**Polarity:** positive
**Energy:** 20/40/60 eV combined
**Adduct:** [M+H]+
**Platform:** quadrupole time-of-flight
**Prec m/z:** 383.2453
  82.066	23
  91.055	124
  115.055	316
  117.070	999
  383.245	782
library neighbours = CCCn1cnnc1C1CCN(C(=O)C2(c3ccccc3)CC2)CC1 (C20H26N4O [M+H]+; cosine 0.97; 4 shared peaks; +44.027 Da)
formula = C22H30N4O2
fragments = 117.070 C9H9+, 115.055 C9H7+, 91.055 C7H7+
diagnostic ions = 91.055 = benzyl/tropylium
smiles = CC(=O)N1CCC2C(C1)NC(=O)N2C1CCN(CC=Cc2ccccc2)CC1
